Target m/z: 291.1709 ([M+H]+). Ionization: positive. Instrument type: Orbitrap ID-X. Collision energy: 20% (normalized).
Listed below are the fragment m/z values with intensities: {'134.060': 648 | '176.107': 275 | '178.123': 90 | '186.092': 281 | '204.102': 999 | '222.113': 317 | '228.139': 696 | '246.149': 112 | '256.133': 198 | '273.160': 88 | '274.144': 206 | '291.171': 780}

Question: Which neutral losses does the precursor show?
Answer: H3N (ammonia) to 274.144, CH3NO (formamide (or NH3 + CO)) to 246.149
Question: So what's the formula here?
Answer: C16H22N2O3
Question: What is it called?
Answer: Phthoxazolin
Question: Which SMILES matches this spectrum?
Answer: CC(=CC=CC=CCc1cnco1)C(O)C(C)(C)C(N)=O
